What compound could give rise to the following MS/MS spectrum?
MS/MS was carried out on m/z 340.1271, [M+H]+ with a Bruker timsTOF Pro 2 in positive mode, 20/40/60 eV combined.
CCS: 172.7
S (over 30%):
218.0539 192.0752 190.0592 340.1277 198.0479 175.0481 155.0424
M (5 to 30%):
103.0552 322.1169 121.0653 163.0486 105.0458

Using [M+H]+, the arithmetic 340.1271 - 1.0073 gives 339.1198 Da for M.
Searched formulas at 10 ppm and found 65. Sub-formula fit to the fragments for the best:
C16H16F3N3O2 +1.1 ppm, 100%
C11H14FN9O3 -1.6 ppm, 100%
C14H13N9O2 +1.8 ppm, 100%
C10H18FN5O7 +2.4 ppm, 100%
C13H17N5O6 +5.7 ppm, 100%
NOTE: C16H16F3N3O2 and C14H13N9O2 tie on coverage -> reporting C16H16F3N3O2 (+1.1 ppm, RDBE 9)
Working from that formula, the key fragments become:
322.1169 C16H15F3N3O+, loss of water (H2O)
218.0539 C8H7F3N3O+, loss of C8H10O
192.0752 C7H9F3N3+, loss of C9H8O2
190.0592 C7H7F3N3+, loss of C9H10O2
175.0481 C7H6F3N2+, loss of C9H11NO2
163.0486 C6H6F3N2+, loss of C10H11NO2
121.0653 C8H9O+, loss of C8H8F3N3O
Everything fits O=C(C(O)Cc1ccccc1)N1CCc2[nH]nc(C(F)(F)F)c2C1, a C16H16F3N3O2 molecule.
